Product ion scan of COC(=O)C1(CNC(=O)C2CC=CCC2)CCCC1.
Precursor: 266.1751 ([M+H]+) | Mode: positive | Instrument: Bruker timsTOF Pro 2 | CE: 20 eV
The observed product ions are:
strong (>30%): 234.149 [C14H20NO2+] 206.155 [C13H20NO+]
medium (5-30%): 98.097 [C6H12N+] 81.070 [C6H9+] 266.175 [C15H24NO3+] 158.118 [C8H16NO2+] 109.065 [C7H9O+]
weak (<5%): 126.092 [C7H12NO+] 138.092 [C8H12NO+]
CCS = 161.4
